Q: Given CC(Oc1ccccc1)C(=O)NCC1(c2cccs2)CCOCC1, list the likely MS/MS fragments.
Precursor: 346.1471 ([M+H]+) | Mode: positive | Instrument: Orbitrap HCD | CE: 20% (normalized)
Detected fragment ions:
**strong (over 30%)** 346.147 [C19H24NO3S+]; 166.086 [C9H12NO2+]; 121.065 [C8H9O+]
**medium (5 to 30%)** 262.144 [C15H20NO3+]; 232.133 [C14H18NO2+]; 224.110 [C12H18NOS+]; 181.068 [C10H13OS+]; 178.086 [C10H12NO2+]; 163.057 [C10H11S+]; 150.091 [C9H12NO+]; 137.042 [C8H9S+]; 135.026 [C8H7S+]; 114.091 [C6H12NO+]; 97.065 [C6H9O+]; 83.049 [C5H7O+]; 56.049 [C3H6N+]
